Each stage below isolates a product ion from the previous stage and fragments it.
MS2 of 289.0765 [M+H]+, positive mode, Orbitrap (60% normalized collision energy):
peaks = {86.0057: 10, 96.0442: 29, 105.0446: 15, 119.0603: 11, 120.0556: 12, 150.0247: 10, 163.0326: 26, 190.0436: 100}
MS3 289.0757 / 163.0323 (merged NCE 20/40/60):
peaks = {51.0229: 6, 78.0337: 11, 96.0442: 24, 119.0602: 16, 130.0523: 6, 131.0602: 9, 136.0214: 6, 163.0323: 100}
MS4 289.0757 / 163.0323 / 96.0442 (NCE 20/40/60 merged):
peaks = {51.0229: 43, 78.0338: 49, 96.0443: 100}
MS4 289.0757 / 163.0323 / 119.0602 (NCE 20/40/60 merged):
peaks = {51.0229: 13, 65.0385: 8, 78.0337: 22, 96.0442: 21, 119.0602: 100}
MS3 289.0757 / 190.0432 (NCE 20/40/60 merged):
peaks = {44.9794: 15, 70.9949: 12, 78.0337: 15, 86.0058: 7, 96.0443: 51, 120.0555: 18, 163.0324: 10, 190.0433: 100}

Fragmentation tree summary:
C13H13N4O2S+, minus C4H5NO2 gives C9H8N3S+
State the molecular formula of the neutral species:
C13H12N4O2S
Structure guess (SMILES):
O=C1CCC(=O)N1Cc1csc(Nc2ccccn2)n1
